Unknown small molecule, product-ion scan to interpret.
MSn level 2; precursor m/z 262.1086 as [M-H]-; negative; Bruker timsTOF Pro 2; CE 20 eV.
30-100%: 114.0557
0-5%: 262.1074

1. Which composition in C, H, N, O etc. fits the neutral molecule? C14H17NO4
2. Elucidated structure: COc1ccccc1CC(=O)N1CCCC1C(=O)O
